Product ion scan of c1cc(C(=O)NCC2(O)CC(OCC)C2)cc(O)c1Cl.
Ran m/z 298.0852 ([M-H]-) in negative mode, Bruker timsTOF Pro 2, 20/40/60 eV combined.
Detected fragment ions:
{"peakList": [[298.086, 5, "C14H17ClNO4-"], [252.042, 100, "C12H11ClNO3-"], [197.036, 4], [171.008, 7], [146.025, 7, "C8H4NO2-"], [91.019, 7, "C6H3O-"]]}
CCS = 190.2
